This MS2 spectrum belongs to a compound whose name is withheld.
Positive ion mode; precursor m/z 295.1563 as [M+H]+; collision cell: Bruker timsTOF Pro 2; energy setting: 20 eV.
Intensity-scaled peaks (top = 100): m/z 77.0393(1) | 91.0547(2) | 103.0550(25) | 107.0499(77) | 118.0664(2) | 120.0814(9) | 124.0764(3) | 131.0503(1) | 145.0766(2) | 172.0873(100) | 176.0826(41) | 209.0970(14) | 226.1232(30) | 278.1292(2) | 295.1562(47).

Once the [M+H]+ adduct is accounted for, M = 295.1563 - 1.0073 = 294.1490 Da.
How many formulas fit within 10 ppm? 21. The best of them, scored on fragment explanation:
C14H19FN4O2 -0.6 ppm, 100%
C15H23N2O2P -2.3 ppm, 86%
C17H18N4O +3.3 ppm, 100%
C16H22O5 +7.8 ppm, 89%
C14H22N4OS -8.2 ppm, 85%
Parsimony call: C17H18N4O (+3.3 ppm, RDBE 11) beats C14H19FN4O2, which covers the fragments equally but needs more heteroatom kinds.
Interpretation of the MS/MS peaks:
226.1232 C15H16NO+, loss of C2H3N3
209.0970 C15H13O+, loss of C2H6N4
172.0873 C10H10N3+, loss of C7H9NO
107.0499 C7H7O+, loss of C10H12N4
103.0550 C8H7+, loss of C9H12N4O
Suggested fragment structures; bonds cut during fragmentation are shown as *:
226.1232 *CC(NCc1cccc(O)c1)c1ccccc1
172.0873 *C(Cn1cncn1)c1ccccc1
107.0499 *Cc1cccc(O)c1
103.0550 *CC(*)c1ccccc1
Final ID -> Oc1cccc(CNC(Cn2cncn2)c2ccccc2)c1 | C17H18N4O
Chiral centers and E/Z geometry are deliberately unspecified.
